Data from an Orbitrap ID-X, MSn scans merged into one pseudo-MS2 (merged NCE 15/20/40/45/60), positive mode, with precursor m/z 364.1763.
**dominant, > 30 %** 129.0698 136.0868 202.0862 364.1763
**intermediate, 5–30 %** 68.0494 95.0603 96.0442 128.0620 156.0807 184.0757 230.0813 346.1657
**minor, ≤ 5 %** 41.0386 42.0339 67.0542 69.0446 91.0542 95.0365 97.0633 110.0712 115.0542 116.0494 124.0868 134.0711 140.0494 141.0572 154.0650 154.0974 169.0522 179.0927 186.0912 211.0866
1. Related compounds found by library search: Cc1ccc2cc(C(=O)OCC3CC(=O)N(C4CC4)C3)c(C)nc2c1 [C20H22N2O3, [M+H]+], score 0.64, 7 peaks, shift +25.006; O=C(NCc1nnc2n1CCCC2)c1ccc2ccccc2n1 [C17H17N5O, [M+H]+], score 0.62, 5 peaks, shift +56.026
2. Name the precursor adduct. [M+H]+
3. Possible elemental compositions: C20H21N5O2 (-1.4 ppm), C19H25NO6 (+2.3 ppm), C17H27F2NO3S (+2.9 ppm), C15H29F4NS2 (+3.5 ppm), C15H24F3N5S (-3.9 ppm); 27 CHNOPSFCl formulas within 5 ppm
4. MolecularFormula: C20H21N5O2
5. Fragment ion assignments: 184.0757 C12H10NO+, 156.0807 C11H10N+, 136.0868 C7H10N3+, 96.0442 C5H6NO+, 68.0494 C4H6N+
6. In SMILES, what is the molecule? Cc1cccc(Oc2ccc(C(=O)NC3CCc4nnc(C)n4C3)nc2)c1
